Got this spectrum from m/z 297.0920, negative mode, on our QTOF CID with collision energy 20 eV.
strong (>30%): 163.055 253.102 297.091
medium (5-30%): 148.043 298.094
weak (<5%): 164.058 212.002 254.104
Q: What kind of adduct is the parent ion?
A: [M-H]-
Q: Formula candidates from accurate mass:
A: C13H18N2O4S (+1.8 ppm), C16H15ClN4 (+2.5 ppm), C11H23O5PS (-3.7 ppm), C14H11FN6O (+4.8 ppm), C19H13F3 (+7.9 ppm); 44 CHNOPSFCl formulas within 10 ppm
Q: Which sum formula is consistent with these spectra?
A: C13H18N2O4S
Q: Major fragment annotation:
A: 253.102 C12H17N2O2S-; 163.055 C5H11N2O2S-; 148.043 C5H10NO2S-
Q: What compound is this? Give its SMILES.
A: CC1CCN(S(=O)(=O)NCc2ccc(C(=O)O)cc2)C1
